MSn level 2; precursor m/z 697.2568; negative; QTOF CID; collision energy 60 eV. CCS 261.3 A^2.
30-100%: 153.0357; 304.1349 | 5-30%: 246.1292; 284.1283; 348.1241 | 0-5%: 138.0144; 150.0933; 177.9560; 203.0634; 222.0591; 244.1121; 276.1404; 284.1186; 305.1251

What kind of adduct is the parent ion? [2M-H]-. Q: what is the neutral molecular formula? C18H20FNO5. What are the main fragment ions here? 284.1283 C17H18NO3-; 153.0357 C8H6FO2-. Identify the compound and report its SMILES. COC(=O)c1cc(F)cc(C(=O)N2C(C(=O)O)CC3CCCCC32)c1.
